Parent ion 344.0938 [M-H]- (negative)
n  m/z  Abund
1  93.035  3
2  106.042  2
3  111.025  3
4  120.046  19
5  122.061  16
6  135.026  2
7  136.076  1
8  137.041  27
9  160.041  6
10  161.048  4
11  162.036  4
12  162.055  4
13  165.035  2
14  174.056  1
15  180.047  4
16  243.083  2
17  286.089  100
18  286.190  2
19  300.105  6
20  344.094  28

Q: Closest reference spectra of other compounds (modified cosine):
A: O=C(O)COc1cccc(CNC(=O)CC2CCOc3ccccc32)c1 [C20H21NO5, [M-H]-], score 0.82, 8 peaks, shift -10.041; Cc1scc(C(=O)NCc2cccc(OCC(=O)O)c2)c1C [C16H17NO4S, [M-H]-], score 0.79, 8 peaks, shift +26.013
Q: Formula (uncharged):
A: C18H16FNO5
Q: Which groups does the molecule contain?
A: carboxylic acid; amide; benzene ring; aryl fluoride
Q: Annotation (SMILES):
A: O=C(O)COc1cccc(CNC(=O)C2Cc3cccc(F)c3O2)c1
Q: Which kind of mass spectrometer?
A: Bruker timsTOF Pro 2
Q: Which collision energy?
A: 20/40/60 eV combined
Q: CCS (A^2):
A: 177.4
